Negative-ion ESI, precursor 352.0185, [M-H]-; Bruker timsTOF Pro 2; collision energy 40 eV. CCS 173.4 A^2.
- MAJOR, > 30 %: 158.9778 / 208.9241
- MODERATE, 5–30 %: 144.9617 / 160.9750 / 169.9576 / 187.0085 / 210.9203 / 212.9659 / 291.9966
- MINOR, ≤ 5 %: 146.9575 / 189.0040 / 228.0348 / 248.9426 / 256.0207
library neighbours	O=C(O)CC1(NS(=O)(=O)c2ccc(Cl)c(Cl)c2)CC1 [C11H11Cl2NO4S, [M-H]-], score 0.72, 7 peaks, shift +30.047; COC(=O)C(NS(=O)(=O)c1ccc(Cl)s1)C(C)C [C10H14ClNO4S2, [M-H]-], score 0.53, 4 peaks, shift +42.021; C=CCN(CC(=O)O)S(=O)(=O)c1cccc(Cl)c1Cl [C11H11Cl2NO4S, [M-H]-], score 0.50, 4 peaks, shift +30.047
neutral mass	353.0255
candidate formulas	C13H17Cl2NO4S (+0.7 ppm), C10H12ClN3O9 (-1.2 ppm), C8H12Cl2F3N5O3 (-3.3 ppm), C9H16Cl2F2N3O3P (-4.7 ppm), C7H15ClF2N5O3PS (-9.1 ppm); 131 CHNOPSFCl formulas within 10 ppm
formula	C13H17Cl2NO4S
fragments	291.9966 C11H12Cl2NO2S-; 212.9659 C8H4ClNO2S-; 208.9241 C6H3Cl2O2S-; 144.9617 C6H3Cl2-
smiles	CCCC(C)(NS(=O)(=O)c1cc(Cl)cc(Cl)c1)C(=O)OC
